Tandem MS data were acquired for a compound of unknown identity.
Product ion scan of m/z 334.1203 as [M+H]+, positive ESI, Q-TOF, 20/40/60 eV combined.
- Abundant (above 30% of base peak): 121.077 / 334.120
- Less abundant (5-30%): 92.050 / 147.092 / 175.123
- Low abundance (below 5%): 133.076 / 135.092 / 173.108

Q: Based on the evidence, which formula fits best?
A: C14H18F3N3OS
Q: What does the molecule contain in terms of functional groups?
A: amide; aniline nitrogen; thioether; pyridine; piperidine; trifluoromethyl
Q: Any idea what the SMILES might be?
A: Cc1cccc(N2CCC(NC(=O)CSC(F)(F)F)CC2)n1
Q: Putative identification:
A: N-[1-(6-methylpyridin-2-yl)piperidin-4-yl]-2-[(trifluoromethyl)sulfanyl]acetamide
